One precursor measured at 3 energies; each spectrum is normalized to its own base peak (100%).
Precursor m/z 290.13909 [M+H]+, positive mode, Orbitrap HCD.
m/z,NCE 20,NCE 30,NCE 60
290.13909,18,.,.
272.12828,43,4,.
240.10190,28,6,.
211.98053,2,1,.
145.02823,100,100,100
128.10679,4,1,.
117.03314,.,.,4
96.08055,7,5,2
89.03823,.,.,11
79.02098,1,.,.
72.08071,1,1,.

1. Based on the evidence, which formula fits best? C16H19NO4
2. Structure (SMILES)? o1cc(C(=O)N2CCC(O)(COC)CC2)c2ccccc12
